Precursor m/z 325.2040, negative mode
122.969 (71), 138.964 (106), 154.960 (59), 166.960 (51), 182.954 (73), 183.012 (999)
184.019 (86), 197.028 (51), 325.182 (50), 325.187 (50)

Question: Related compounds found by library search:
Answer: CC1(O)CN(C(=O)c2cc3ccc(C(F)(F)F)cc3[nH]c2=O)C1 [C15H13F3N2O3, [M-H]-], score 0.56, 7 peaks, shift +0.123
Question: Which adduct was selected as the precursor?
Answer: [M-H]-
Question: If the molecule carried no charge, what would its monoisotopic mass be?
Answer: 326.2107
Question: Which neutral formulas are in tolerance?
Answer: C11H28ClFN8 (+1.0 ppm), C19H26N4O (+1.9 ppm), C15H31FO6 (+2.5 ppm), C17H31N2O2P (-3.2 ppm), C19H34S2 (+3.3 ppm); 10 CHNOPSFCl formulas within 5 ppm
Question: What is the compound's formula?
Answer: C19H26N4O
Question: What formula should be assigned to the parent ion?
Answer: C19H25N4O-
Question: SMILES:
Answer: CCc1cccc(CC(=O)NCC2CNCC2c2cncn2C)c1
Question: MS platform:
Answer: Orbitrap ID-X
Question: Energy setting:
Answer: NCE 60%
